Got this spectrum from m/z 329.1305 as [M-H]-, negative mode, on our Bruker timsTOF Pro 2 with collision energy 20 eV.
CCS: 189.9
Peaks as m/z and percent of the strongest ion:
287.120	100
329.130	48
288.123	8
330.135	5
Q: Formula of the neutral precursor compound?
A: C18H19FN2O3
Q: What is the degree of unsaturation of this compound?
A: 10
Q: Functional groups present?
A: amide, benzene ring, aryl fluoride
Q: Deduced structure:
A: CC(=O)NCC(=O)NCc1ccc(Oc2ccc(F)cc2)c(C)c1
